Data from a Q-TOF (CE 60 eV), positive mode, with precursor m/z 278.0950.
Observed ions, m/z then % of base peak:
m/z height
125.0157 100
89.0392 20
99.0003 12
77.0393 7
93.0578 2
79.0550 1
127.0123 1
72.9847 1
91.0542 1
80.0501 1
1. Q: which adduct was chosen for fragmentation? [M+H]+
2. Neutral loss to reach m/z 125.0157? C8H11NO2
3. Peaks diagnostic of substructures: 125.0157 = chlorobenzyl; 77.0393 = phenyl
4. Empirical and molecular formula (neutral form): C15H16ClNO2
5. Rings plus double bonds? 8
6. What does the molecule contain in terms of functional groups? amide; alcohol; benzene ring; piperidine; aryl chloride; alkyne
7. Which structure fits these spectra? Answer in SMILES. C#CC1(O)CCN(C(=O)Cc2ccc(Cl)cc2)CC1
